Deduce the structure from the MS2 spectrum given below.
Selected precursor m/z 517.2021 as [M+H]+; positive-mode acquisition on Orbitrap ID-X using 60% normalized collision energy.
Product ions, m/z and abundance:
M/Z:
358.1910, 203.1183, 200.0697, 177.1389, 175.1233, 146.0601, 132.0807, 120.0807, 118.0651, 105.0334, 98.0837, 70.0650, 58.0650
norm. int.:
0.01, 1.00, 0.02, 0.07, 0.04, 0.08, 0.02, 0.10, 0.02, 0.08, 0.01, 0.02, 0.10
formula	C27H28N6O3S
name	bpr1j-097
smiles	CN1CCN(c2ccc(C(=O)Nc3cc(-c4cccc(NS(=O)(=O)c5ccccc5)c4)[nH]n3)cc2)CC1
